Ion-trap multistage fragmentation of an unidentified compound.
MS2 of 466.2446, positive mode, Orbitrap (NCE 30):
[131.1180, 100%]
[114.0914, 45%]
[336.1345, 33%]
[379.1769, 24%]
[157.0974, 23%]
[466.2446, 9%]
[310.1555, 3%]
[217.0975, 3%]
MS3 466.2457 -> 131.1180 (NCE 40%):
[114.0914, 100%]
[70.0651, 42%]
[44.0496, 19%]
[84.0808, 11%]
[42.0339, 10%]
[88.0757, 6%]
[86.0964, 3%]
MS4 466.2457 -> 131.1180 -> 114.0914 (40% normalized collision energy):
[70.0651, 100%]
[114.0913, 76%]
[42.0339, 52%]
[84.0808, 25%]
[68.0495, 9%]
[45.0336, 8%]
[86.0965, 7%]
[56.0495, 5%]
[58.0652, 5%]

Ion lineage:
C25H32N5O4+ -(C19H17N3O3)-> C6H15N2O+ -(H3N)-> C6H12NO+
{"adduct": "[M+H]+", "formula": "C25H31N5O4", "smiles": "O1CCN(CCNC(=O)Nc2ccc(C(=O)C=Cc3cccc(N4CCOCC4)n3)cc2)CC1"}
